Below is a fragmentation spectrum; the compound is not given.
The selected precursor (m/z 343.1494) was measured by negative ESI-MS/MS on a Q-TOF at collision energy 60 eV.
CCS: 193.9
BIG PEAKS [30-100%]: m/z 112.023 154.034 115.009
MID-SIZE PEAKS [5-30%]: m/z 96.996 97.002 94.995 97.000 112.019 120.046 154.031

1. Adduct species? [M-H]-
2. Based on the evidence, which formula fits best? C19H24N2O2S
3. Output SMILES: CC(=O)NCc1ccc(C(=O)NC(C)C(C)(C)c2ccccc2)s1
